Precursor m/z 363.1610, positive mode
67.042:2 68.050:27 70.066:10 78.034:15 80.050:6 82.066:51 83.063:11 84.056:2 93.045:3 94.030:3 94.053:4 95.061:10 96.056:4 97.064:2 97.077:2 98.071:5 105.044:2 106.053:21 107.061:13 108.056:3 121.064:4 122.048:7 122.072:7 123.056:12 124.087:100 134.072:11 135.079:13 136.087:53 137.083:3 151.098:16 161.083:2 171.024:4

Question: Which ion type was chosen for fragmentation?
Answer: [M+H]+
Question: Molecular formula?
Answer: C16H22N6O2S
Question: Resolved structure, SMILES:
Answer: Cn1c(CNc2ccc(S(=O)(=O)N3CCCC3)cn2)nnc1C1CC1
Question: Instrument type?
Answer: Bruker timsTOF Pro 2
Question: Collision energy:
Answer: 60 eV
